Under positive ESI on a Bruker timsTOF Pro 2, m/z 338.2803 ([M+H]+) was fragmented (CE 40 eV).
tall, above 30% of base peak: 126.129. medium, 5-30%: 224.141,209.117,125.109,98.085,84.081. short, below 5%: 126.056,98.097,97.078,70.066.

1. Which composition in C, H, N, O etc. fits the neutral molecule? C19H35N3O2
2. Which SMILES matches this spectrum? N1(C2CCN(CCC)CC2)CCN(C(=O)CC2(O)CCCC2)CC1
